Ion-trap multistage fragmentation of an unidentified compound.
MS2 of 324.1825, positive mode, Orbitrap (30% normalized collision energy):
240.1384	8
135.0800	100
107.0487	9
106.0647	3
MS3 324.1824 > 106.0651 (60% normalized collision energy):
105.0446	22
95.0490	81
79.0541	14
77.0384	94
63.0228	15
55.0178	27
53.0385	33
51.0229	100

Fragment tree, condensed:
C18H22N5O+ -(C11H14N4O)-> C7H8N+
Precursor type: [M+H]+. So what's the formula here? C18H21N5O. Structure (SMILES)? CCOc1ccc(CNc2ccc(CNc3ncn[nH]3)cc2)cc1. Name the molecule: N-{4-[(4-ethoxybenzyl)amino]benzyl}-1H-1,2,4-triazol-5-amine.
